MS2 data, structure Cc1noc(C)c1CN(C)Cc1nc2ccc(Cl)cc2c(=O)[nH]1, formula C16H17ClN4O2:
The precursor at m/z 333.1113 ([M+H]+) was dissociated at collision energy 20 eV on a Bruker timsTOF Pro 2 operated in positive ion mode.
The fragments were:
mz,intensity
68.050,81
110.061,999
181.017,48
222.043,85
224.059,838
236.059,45
333.112,176
Ion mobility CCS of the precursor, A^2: 176.9
